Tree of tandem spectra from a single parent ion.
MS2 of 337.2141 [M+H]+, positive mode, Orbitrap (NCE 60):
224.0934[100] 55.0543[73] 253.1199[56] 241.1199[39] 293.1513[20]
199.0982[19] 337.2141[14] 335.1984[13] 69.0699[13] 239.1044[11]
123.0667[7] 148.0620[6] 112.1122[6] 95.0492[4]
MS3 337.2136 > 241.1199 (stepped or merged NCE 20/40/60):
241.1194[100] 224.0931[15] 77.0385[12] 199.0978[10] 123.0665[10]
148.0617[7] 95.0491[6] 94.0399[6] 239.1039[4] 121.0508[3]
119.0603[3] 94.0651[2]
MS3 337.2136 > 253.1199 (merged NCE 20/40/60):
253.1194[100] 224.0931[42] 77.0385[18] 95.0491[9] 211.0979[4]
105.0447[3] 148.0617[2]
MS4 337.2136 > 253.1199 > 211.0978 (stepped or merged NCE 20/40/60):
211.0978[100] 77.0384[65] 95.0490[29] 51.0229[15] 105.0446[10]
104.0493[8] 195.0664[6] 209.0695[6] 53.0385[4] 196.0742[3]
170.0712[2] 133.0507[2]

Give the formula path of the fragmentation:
C19H25N6+ -(C7H12)-> C12H13N6+
C19H25N6+ -(C6H12)-> C13H13N6+ -(CH2N2)-> C12H11N4+
1. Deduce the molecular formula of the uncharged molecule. C19H24N6
2. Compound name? 6-(3,5-dimethylpiperidin-1-yl)-1-methyl-N-phenyl-1H-pyrazolo(3,4-d)pyrimidin-4-amine
3. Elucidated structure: CC1CC(C)CN(c2nc(Nc3ccccc3)c3cnn(C)c3n2)C1
